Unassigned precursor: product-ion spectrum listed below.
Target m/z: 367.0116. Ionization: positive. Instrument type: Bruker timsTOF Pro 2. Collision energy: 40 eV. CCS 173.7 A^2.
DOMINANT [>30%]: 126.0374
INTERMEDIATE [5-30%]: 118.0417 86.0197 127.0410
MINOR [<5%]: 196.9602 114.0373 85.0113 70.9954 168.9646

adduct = [M+H]+
neutral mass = 366.0038
formula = C15H15BrN2O2S
smiles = Cc1nc(CNC(=O)C2COc3ccc(Br)cc32)sc1C
